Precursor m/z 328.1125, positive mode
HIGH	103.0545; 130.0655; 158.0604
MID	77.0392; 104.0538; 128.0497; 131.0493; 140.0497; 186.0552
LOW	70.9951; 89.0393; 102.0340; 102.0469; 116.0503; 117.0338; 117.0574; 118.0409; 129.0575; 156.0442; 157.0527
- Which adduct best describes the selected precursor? [M+H]+
- Formula: C17H17N3O2S
- Note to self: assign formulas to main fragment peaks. 186.0552 C11H8NO2+; 158.0604 C10H8NO+; 157.0527 C10H7NO+; 140.0497 C10H6N+; 130.0655 C9H8N+; 129.0575 C9H7N+; 128.0497 C9H6N+; 77.0392 C6H5+
- SMILES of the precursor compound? Cc1nc(CN(C)C(=O)c2ccc(-c3ccco3)nc2C)cs1
- Instrument: Bruker timsTOF Pro 2
- CE: 60 eV
- Collision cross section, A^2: 177.3
